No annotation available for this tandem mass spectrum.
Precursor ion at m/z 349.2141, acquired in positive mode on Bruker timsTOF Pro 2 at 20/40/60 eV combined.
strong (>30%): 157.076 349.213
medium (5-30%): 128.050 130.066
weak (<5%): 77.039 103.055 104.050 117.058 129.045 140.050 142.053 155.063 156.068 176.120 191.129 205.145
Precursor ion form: [M+H]+. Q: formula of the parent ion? C20H25N6+. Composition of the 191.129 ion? C10H15N4+. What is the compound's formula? C20H24N6. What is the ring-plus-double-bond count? 12. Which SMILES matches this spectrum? Cc1ccc(N2CCCC(NCc3cnn(-c4ccccc4)c3)C2)nn1.
